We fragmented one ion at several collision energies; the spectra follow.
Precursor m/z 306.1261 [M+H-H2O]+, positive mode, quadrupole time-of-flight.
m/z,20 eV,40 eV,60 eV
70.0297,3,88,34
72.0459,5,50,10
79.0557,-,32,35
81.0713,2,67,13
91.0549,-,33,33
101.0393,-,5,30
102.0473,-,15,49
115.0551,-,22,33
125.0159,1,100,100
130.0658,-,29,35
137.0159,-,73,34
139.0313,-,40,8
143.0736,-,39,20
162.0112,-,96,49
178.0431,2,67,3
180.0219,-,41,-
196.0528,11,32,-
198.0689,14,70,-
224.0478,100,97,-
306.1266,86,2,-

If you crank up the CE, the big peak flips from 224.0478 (C11H11ClNO2+) to 125.0159 (C7H6Cl+).
- Propose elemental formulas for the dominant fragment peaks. 224.0478 C11H11ClNO2+, 198.0689 C10H13ClNO+, 196.0528 C10H11ClNO+, 180.0219 C9H7ClNO+, 178.0431 C10H9ClN+, 162.0112 C9H5ClN+, 143.0736 C10H9N+, 139.0313 C8H8Cl+
- Which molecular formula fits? C17H22ClNO3
- Putative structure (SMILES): CC(O)(CC(=O)N1CCOC(c2ccc(Cl)cc2)C1)C1CC1
